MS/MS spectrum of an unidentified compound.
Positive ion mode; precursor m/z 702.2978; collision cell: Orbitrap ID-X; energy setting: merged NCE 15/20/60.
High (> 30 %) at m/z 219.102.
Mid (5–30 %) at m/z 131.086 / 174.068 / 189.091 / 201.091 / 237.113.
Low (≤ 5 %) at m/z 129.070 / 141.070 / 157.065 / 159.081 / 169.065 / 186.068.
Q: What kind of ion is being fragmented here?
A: [M+NH4]+
Q: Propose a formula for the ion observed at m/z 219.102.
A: C13H15O3+
Q: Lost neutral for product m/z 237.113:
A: C19H31NO12
Q: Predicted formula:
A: C32H44O16
Q: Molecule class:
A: Lignans, neolignans and related compounds / Lignan glycosides
Q: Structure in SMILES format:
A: COc1cc(CC2COC(c3ccc(OC4OC(CO)C(O)C(O)C4O)c(OC)c3)C2CO)ccc1OC1OC(CO)C(O)C(O)C1O
Q: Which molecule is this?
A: Clemastanin B
